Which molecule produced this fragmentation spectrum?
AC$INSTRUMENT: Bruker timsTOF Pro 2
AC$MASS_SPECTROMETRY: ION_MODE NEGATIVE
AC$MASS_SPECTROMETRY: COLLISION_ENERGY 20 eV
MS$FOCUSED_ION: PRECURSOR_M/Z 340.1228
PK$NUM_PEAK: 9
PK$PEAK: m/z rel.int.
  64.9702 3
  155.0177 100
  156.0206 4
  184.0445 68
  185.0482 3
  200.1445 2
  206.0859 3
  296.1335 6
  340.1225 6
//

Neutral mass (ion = [M-H]-): 340.1228 + 1.0073 = 341.1301 Da.
formula_candidates=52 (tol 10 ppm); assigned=C16H23NO5S; error=+1.1 ppm; rdbe=6
MS2 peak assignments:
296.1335 C15H22NO3S-, loss of carbon dioxide (CO2)
206.0859 C8H16NO3S-, loss of C8H6O2
184.0445 C8H10NO2S-, loss of C8H12O3
155.0177 C7H7O2S-, loss of C9H15NO3
Give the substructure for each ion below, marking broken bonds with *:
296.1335 *c1ccc(C)cc1S(=O)(=O)N(C)C1CCC(OC)CC1
206.0859 *S(=O)(=O)N(C)C1CCC(OC)CC1
184.0445 *c1ccc(C)cc1S(=O)(=O)N(*)C
155.0177 *c1ccc(C)cc1S(*)(=O)=O
The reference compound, COC1CCC(N(C)S(=O)(=O)c2cc(C)ccc2C(=O)O)CC1, has the formula C16H23NO5S.
